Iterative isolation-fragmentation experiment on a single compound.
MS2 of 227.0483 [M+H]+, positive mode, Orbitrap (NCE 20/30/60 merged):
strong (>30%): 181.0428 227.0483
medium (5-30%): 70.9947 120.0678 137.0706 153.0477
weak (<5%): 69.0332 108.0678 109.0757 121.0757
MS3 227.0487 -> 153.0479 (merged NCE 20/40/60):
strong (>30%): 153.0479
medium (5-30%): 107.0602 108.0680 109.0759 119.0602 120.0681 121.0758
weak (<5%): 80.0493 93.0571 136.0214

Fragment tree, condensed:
C9H11N2O3S+ -(C2H2O3)-> C7H9N2S+
{"formula": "C9H10N2O3S", "smiles": "O=C(O)Cc1csc(N2CCCC2=O)n1"}
